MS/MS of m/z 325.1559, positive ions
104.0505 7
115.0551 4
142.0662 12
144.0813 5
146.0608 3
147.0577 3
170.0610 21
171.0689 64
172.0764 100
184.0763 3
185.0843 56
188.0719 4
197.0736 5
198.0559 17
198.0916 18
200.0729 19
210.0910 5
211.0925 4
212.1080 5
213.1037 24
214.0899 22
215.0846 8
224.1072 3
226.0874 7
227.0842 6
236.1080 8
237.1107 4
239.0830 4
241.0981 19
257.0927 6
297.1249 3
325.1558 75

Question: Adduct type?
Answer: [M+H]+
Question: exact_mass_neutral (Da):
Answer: 324.1474
Question: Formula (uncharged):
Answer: C19H20N2O3
Question: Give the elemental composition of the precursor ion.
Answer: C19H21N2O3+
Question: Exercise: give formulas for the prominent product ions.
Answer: 241.0981 C14H13N2O2+; 213.1037 C13H13N2O+; 200.0729 C12H10NO2+; 198.0916 C13H12NO+; 185.0843 C12H11NO+; 172.0764 C11H10NO+; 171.0689 C11H9NO+; 170.0610 C11H8NO+
Question: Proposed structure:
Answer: O=C(c1ccnc(Oc2ccccc2)c1)N1CCOCC1C1CC1
Question: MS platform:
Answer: Bruker timsTOF Pro 2
Question: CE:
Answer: 40 eV
Question: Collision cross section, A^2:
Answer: 180.3
